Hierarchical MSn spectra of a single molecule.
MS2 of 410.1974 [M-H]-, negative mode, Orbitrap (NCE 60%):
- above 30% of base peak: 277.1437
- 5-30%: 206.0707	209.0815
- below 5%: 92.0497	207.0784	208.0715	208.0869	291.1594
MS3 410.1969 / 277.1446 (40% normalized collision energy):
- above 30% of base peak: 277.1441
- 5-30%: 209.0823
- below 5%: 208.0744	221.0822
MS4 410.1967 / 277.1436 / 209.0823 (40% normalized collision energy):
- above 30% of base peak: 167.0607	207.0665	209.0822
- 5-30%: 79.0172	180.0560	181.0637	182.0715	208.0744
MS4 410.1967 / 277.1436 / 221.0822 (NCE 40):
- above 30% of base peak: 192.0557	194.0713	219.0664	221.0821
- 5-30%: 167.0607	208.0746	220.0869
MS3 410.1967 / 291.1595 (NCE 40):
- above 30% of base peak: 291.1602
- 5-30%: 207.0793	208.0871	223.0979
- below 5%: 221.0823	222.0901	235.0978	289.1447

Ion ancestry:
C25H24N5O-, minus C8H7NO gives C17H17N4-
C25H24N5O-, minus C7H5NO gives C18H19N4-
{"formula": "C25H25N5O", "class": "Pyrroles / Substituted pyrroles", "smiles": "O=C(Cn1cc(-c2ccccc2)c2ncnc(N3CCCCC3)c21)Nc1ccccc1", "name": "N-PHENYL-2-[7-PHENYL-4-(PIPERIDIN-1-YL)-5H-PYRROLO[3,2-D]PYRIMIDIN-5-YL]ACETAMIDE"}
